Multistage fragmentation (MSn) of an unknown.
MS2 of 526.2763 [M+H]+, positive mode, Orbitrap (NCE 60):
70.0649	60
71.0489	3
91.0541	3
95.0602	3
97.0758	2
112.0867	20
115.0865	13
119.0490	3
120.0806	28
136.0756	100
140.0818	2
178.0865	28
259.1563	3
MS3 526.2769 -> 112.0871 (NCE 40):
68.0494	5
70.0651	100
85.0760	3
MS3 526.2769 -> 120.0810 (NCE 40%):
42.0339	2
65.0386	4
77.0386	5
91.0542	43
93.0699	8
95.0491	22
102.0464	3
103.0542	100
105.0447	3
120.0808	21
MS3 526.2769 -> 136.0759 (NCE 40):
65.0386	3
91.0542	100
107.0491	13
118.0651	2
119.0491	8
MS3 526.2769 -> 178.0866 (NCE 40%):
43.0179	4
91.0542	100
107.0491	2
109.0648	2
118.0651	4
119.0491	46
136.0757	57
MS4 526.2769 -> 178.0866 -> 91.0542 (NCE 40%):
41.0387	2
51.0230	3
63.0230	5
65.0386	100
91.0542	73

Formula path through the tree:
C26H36N7O5+ -(C21H26N4O5)-> C5H10N3+
C26H36N7O5+ -(C18H26N6O5)-> C8H10N+
C26H36N7O5+ -(C18H26N6O4)-> C8H10NO+
C26H36N7O5+ -(C16H24N6O3)-> C10H12NO2+ -(C3H5NO2)-> C7H7+
Give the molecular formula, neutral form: C26H35N7O5. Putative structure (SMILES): CC(=O)NC(Cc1ccc(O)cc1)C(=O)NC(CCCN=C(N)N)C(=O)NC(Cc1ccccc1)C(N)=O. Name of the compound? DTP3.
